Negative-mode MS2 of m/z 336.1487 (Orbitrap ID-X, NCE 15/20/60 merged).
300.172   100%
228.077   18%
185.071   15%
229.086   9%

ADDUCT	[M+Cl]-
CANDIDATE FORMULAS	C9H25ClFN7O (-0.1 ppm), C8H25FN7O2P (+0.5 ppm), C17H23N3O2 (+0.9 ppm); 9 CHNOPSFCl formulas within 5 ppm
FORMULA	C17H23N3O2
PRECURSOR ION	C17H23ClN3O2-
SMILES	CCCCCOc1ccc(C(=O)Nc2cc(C)nn2C)cc1
